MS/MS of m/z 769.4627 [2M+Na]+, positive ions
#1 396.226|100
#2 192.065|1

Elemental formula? C21H31N3O3. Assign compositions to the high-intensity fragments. 396.226 C21H31N3NaO3+. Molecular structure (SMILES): CCC1CN(C(=O)CCC(=O)N2CCOCC2)CCN1Cc1ccccc1. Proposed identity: 1-(4-benzyl-3-ethylpiperazin-1-yl)-4-(morpholin-4-yl)butane-1,4-dione. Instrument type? Bruker timsTOF Pro 2. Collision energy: 60 eV. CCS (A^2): 286.6.
